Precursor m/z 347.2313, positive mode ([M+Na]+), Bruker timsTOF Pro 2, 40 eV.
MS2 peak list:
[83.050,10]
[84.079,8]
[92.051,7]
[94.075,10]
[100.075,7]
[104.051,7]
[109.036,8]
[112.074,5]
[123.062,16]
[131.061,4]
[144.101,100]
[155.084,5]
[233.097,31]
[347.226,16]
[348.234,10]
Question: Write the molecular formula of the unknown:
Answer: C18H32N2O3
Question: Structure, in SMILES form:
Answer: CCCC(=O)N1CCC(NC(=O)C(CC)OC2CCCC2)CC1
